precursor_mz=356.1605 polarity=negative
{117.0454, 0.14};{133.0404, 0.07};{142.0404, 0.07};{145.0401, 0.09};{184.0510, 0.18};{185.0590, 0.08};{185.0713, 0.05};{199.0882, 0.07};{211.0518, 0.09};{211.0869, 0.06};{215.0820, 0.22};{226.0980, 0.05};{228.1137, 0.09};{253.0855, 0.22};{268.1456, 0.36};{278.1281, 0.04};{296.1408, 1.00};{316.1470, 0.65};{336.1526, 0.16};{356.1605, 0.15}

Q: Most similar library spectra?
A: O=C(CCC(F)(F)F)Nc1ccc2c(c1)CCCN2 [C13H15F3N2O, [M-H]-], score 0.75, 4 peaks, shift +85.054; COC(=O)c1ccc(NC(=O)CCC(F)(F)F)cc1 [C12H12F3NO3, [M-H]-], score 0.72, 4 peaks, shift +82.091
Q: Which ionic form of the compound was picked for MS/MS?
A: [M-H]-
Q: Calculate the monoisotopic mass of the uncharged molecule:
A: 357.1664
Q: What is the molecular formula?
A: C17H22F3N3O2
Q: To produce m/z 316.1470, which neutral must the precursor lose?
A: F2H2
Q: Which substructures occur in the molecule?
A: amide, lactam, aniline nitrogen, benzene ring, trifluoromethyl
Q: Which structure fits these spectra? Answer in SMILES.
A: CC1CN(CC(=O)N(CC(F)(F)F)C(C)C)c2ccccc2NC1=O
Q: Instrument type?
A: Bruker timsTOF Pro 2
Q: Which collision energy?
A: stepped 20/40/60 eV
Q: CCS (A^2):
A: 173.8
